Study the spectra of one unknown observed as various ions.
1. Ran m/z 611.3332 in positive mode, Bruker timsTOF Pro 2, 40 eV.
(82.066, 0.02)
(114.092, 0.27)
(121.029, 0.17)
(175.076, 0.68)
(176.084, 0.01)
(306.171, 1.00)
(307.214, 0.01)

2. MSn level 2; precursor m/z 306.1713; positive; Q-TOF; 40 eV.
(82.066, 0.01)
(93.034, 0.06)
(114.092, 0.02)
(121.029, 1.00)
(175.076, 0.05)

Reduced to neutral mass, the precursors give 305.1630 from 611.3332 as [2M+H]+; 305.1640 from 306.1713 as [M+H]+.
1. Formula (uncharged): C17H23NO4
2. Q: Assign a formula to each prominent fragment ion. from the [2M+H]+ precursor, 306.171 C17H24NO4+; 175.076 C11H11O2+; 121.029 C7H5O2+; 114.092 C6H12NO+
3. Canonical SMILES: COC1CC(CO)N(C(=O)c2ccc(OCC3CC3)cc2)C1
4. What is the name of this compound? [(2S,4S)-1-[4-(cyclopropylmethoxy)benzoyl]-4-methoxypyrrolidin-2-yl]methanol
